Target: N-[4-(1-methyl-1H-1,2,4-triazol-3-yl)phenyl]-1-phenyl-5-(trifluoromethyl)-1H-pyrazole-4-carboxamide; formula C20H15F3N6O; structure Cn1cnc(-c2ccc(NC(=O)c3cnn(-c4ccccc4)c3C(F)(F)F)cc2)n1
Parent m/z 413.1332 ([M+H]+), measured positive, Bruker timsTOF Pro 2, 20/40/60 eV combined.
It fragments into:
masses = [158.0723, 219.0374, 239.0435, 353.1157, 373.1221, 393.1284, 413.1352];
heights = [0.06, 0.08, 0.21, 0.11, 0.14, 0.05, 1.00];
CCS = 205.8
